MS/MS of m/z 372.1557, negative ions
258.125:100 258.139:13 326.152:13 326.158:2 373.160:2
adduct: [M+HCOO]-
formula: C18H21N3O3
fragments: 326.152 C18H20N3O3-; 258.125 C14H16N3O2-
neutral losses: CH2O2 (formic acid from the adduct) to 326.152
smiles: O=C(NCCc1cccnc1)C1CCCCN1C(=O)c1ccco1
name: 1-(furan-2-carbonyl)-N-[2-(pyridin-3-yl)ethyl]piperidine-2-carboxamide
instrument: Bruker timsTOF Pro 2
collision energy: 20 eV
ccs: 187.4
